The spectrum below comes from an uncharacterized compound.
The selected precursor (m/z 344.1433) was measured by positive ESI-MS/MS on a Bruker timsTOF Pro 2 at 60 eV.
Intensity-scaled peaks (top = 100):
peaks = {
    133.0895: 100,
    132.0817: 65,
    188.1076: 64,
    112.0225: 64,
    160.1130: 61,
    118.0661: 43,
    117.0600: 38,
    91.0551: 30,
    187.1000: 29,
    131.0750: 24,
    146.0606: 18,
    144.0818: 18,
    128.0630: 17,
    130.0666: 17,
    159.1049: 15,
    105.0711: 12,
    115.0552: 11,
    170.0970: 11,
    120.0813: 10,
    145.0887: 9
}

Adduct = [M+H]+
Neutral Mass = 343.1354
Precursor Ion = C18H22N3O2S+
Fragments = 188.1076 C12H14NO+; 187.1000 C12H13NO+; 160.1130 C11H14N+; 133.0895 C9H11N+; 132.0817 C9H10N+; 118.0661 C8H8N+; 112.0225 C5H6NS+; 91.0551 C7H7+
Diagnostic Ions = 91.0551 = benzyl/tropylium
Formula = C18H21N3O2S
Rdbe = 10
Groups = amide, lactam, benzene ring, thiazole
Smiles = C1CCC(=O)N(c2cccc(CNC(=O)c3cnc(CC)s3)c2)C1
